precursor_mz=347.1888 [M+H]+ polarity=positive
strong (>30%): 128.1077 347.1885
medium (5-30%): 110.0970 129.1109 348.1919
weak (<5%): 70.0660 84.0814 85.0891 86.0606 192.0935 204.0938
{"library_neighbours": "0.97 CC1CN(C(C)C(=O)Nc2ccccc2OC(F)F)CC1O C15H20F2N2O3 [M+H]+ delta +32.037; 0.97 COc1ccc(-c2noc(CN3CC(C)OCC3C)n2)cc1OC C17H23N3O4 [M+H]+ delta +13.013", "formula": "C18H23FN4O2", "fragments": "128.1077 C7H14NO+; 110.0970 C7H12N+", "groups": "amide, tertiary amine, benzene ring, morpholine, pyrazole, aryl fluoride", "smiles": "Cc1cc(NC(=O)CN2CC(C)OC(C)C2)n(-c2ccc(F)cc2)n1", "name": "2-(2,6-dimethylmorpholin-4-yl)-N-[1-(4-fluorophenyl)-3-methyl-1H-pyrazol-5-yl]acetamide", "instrument": "Bruker timsTOF Pro 2", "collision_energy": "stepped 20/40/60 eV", "ccs": "180.5"}
